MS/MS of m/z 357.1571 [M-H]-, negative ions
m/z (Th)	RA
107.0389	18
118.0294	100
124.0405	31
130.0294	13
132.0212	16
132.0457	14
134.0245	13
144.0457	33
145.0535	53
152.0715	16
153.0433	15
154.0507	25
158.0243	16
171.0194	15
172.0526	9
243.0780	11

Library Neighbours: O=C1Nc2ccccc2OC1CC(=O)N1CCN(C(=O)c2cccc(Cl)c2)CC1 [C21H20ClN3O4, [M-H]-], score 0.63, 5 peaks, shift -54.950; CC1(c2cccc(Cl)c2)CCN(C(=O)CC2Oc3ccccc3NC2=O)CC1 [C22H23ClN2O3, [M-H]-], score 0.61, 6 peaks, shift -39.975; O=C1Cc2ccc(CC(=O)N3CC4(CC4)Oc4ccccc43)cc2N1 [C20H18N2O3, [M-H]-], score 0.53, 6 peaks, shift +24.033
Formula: C18H22N4O4
Smiles: Cc1c(C(=O)N2CCCC2C(=O)O)nnn1-c1ccc(OC(C)C)cc1
Name: 1-{5-methyl-1-[4-(propan-2-yloxy)phenyl]-1H-1,2,3-triazole-4-carbonyl}pyrrolidine-2-carboxylic acid
Instrument: Bruker timsTOF Pro 2
Collision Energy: 60 eV
Ccs: 195.1
